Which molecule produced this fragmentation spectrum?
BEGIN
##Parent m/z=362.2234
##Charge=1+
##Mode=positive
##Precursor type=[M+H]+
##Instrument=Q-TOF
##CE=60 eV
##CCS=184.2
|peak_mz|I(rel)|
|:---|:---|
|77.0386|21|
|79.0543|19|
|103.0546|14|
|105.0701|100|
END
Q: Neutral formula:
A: C23H27N3O
Q: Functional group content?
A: amide, tertiary amine, nitrile, benzene ring
Q: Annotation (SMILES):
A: Cc1ccccc1CN1CCCN(C(=O)CCc2ccc(C#N)cc2)CC1
